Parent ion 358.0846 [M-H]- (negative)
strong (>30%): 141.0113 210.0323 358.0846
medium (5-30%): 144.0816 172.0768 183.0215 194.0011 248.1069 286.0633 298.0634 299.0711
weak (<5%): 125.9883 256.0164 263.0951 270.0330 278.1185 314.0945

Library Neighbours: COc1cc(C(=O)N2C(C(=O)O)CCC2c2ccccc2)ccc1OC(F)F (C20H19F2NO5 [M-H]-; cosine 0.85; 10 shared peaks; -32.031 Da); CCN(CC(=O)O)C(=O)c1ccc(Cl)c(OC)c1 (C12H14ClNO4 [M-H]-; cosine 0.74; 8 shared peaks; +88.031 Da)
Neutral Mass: 359.0924
Candidate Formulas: C19H18ClNO4 (-1.6 ppm), C13H18F4NO4P (+2.6 ppm), C20H14ClN5 (-5.3 ppm); 108 CHNOPSFCl formulas within 10 ppm
Formula: C19H18ClNO4
Fragments: 299.0711 C17H14ClNO2-, 298.0634 C17H13ClNO2-, 286.0633 C16H13ClNO2-, 210.0323 C10H9ClNO2-, 141.0113 C7H6ClO-
Groups: carboxylic acid; amide; methoxy; benzene ring; pyrrolidine; aryl chloride
Smiles: COc1cc(C(=O)N2C(C(=O)O)CCC2c2ccccc2)ccc1Cl
Instrument: Bruker timsTOF Pro 2
Collision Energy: stepped 20/40/60 eV
Ccs: 183.7
